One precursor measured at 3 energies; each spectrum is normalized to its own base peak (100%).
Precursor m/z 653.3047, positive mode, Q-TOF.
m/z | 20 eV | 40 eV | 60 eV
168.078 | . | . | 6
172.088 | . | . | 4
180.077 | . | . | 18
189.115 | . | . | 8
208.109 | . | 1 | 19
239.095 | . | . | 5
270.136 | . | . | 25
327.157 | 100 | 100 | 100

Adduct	[2M+H]+
Formula	C16H18N6O2
Smiles	Cn1c(N2CCC(Nc3ccc(C#N)nc3)C2)cc(=O)n(C)c1=O
